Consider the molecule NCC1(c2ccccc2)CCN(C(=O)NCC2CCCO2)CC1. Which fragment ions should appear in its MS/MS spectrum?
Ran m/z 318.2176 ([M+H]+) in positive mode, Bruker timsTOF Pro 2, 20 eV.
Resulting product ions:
HIGH (> 30 %): 174.128 [C12H16N+],217.134 [C13H17N2O+],318.218 [C18H28N3O2+] | MID (5–30 %): 157.101 [C12H13+],191.155 [C12H19N2+],301.191 [C18H25N2O2+] | LOW (≤ 5 %): 200.107 [C13H14NO+]
Collision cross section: 180.0
